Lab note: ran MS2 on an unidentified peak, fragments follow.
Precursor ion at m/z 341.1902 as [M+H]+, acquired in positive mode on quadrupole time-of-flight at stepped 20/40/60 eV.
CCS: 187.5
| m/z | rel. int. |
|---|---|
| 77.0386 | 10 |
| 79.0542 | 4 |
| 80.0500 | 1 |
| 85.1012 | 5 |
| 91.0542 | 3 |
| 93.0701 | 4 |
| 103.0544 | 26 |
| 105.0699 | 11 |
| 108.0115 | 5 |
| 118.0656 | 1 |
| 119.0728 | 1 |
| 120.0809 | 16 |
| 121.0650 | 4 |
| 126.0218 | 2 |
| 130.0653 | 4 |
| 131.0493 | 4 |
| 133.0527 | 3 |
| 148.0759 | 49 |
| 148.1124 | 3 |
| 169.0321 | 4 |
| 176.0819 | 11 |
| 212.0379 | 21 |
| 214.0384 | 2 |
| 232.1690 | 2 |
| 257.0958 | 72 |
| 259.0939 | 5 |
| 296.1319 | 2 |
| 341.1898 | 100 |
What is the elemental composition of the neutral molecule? C17H28N2O3S. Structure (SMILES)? c1cc(C(C)C(=O)NC(C)C(C)(C)C)ccc1S(=O)(=O)N(C)C. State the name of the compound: N-(3,3-dimethylbutan-2-yl)-2-[4-(dimethylsulfamoyl)phenyl]propanamide.
